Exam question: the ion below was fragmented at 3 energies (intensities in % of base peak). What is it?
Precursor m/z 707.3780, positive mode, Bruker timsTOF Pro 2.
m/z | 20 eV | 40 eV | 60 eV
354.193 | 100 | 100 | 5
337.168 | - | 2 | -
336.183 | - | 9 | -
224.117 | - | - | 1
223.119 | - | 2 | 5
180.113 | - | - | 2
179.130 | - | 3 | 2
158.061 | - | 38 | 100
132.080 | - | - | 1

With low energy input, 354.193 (C19H24N5O2+) is the prominent product ion; with high energy input, 158.061 (C10H8NO+) is.
adduct: [2M+H]+
formula: C19H23N5O2
smiles: C(=O)(NCC1CC(c2nncn2C)CC1O)c1cn(C)c2ccccc12
